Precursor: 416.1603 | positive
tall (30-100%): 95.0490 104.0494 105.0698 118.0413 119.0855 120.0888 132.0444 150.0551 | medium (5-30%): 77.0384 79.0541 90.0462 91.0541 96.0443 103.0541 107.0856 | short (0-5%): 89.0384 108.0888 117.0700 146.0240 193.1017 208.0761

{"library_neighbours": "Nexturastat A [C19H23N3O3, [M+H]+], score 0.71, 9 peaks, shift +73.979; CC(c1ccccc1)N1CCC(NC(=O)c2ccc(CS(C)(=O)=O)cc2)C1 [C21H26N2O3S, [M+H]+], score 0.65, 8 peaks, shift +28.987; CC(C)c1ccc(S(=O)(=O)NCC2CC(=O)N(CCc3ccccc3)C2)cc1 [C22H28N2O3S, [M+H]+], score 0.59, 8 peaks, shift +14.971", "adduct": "[M+H]+", "neutral_mass": "415.1532", "formula": "C24H21N3O4", "precursor_ion": "C24H22N3O4+", "fragments": "150.0551 C8H8NO2+; 132.0444 C8H6NO+; 118.0413 C8H6O+; 105.0698 C8H9+; 104.0494 C7H6N+", "diagnostic_ions": "91.0541 = benzyl/tropylium, 77.0384 = phenyl", "smiles": "O=C(NO)c1ccc(Cn2c(=O)n(CCc3ccccc3)c(=O)c3ccccc32)cc1", "instrument": "Orbitrap ID-X", "collision_energy": "60% (normalized)"}
